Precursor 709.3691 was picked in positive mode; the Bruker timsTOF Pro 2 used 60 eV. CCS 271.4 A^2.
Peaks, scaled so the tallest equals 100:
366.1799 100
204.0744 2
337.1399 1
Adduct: [2M+Na]+
Neutral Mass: 343.1896
Formula: C19H25N3O3
Precursor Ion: C38H50N6NaO6+
Fragments: 366.1799 C19H25N3NaO3+
Rdbe: 9
Smiles: CCOc1ccccc1C(CC)NC(=O)c1nn2c(c1C)OCCC2
